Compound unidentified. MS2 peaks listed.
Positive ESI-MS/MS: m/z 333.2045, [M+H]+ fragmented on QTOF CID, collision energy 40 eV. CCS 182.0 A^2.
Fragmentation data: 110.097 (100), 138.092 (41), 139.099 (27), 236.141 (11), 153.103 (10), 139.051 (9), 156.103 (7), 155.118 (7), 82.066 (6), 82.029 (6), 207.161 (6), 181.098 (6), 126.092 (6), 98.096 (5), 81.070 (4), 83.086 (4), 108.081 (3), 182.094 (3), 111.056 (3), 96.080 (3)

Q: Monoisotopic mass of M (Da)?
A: 332.1961
Q: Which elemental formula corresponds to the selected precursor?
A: C16H25N6O2+
Q: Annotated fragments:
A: 139.099 C6H11N4+, 138.092 C8H12NO+, 110.097 C7H12N+
Q: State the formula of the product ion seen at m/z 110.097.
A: C7H12N+
Q: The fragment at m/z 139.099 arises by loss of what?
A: C10H14N2O2
Q: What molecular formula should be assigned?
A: C16H24N6O2
Q: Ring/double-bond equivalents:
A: 8
Q: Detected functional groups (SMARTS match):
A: amide, tertiary amine, piperidine
Q: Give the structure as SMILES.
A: Cc1nc(C)n(CC2CCCCN2CC(=O)Nc2cc(C)no2)n1
